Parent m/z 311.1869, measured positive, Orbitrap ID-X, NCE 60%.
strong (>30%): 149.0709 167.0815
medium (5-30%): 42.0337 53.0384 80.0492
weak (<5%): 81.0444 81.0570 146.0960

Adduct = [M+H]+
Formula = C18H22N4O
Smiles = Cn1nc(C(=O)N2CCC(c3ccccn3)CC2)cc1C1CC1
